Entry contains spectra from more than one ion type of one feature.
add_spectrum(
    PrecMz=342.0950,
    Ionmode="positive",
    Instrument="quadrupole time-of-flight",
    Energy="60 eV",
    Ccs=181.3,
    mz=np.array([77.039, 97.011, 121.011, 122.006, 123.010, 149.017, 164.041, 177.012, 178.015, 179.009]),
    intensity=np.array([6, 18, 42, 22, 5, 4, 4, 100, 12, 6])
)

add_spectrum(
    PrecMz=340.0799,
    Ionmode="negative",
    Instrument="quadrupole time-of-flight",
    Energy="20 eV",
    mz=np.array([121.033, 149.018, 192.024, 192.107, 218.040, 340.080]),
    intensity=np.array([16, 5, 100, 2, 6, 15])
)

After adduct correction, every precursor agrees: 341.0877 from 342.0950 as [M+H]+; 341.0872 from 340.0799 as [M-H]-.
{"formula": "C14H19N3O3S2", "fragments": "from the [M-H]- precursor, 218.040 C10H8N3OS-, 192.024 C8H6N3OS-, 149.018 C7H5N2S-, 121.033 C4H9O2S-", "smiles": "CC(C)(C)S(=O)(=O)CCNC(=O)c1cc(-c2cccs2)n[nH]1"}
